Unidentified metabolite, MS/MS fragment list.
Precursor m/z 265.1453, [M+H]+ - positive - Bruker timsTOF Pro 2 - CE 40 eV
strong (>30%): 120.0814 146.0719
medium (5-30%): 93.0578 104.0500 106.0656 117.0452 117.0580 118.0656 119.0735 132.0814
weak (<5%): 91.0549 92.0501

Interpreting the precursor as [M+H]+ gives M = 265.1453 - 1.0073, i.e. 264.1380 Da.
At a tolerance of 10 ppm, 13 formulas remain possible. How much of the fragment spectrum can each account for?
C16H16N4 +2.0 ppm, 100%
C13H17FN4O -2.3 ppm, 100%
C15H21ClN2 -4.9 ppm, 77%
Tied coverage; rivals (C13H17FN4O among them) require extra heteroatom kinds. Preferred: C16H16N4, +2.0 ppm, RDBE 11.
Observed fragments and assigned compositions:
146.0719 C8H8N3+, loss of C8H9N
132.0814 C9H10N+, loss of C7H7N3
120.0814 C8H10N+, loss of C8H7N3
118.0656 C8H8N+, loss of C8H9N3
117.0580 C8H7N+, loss of C8H10N3
117.0452 C7H5N2+, loss of C9H12N2
106.0656 C7H8N+, loss of C9H9N3
Best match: Cc1nc(N2CCC(c3ccncc3)C2)ccc1C#N [C16H16N4]
